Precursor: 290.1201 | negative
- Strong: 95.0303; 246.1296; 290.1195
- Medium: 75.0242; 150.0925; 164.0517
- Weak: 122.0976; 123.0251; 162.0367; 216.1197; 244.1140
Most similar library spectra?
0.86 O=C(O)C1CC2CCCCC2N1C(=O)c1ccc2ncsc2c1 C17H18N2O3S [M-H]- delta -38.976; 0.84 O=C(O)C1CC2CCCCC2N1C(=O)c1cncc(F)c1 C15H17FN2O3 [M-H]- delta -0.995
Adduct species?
[M-H]-
Give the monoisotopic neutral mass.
291.1271
Proposed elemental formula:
C16H18FNO3
Structure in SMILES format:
O=C(O)C1CC2CCCCC2N1C(=O)c1cccc(F)c1
Which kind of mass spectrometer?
Bruker timsTOF Pro 2
Energy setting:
20/40/60 eV combined
Collision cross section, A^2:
168.3
